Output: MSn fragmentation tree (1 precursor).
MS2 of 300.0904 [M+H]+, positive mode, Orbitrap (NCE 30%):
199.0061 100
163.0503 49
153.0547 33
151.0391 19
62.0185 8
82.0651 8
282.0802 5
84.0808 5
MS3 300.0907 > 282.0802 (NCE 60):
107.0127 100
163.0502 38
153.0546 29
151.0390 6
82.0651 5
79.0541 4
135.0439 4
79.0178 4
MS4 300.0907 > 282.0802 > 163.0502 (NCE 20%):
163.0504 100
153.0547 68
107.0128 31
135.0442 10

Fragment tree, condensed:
C13H18NO5S+ -(H2O)-> C13H16NO4S+
{"formula": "C13H17NO5S", "smiles": "C1CC(C)(O)CN1S(=O)(=O)c1ccc2c(c1)OCCO2"}
